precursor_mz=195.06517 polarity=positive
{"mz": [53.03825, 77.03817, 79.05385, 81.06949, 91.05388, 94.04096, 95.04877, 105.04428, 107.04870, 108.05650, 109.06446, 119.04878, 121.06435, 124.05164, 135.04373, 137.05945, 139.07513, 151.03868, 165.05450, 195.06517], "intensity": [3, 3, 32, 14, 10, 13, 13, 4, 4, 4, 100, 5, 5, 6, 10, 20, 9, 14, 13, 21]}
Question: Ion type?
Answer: [M+H]+
Question: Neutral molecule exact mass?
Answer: 194.0579
Question: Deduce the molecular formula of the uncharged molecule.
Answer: C10H10O4
Question: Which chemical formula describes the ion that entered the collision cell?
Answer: C10H11O4+
Question: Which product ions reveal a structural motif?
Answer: 135.04373 = methylenedioxybenzyl or methoxybenzoyl, 91.05388 = benzyl/tropylium
Question: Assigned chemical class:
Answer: Isocoumarans
Question: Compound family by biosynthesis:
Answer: Polyketides; Cyclic polyketides; Phthalide derivatives
Question: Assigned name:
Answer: 5,7-Dimethoxyphthalide
Question: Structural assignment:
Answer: COc1cc2c(c(OC)c1)C(=O)OC2
Question: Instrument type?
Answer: Orbitrap ID-X
Question: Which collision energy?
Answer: 45% (normalized)
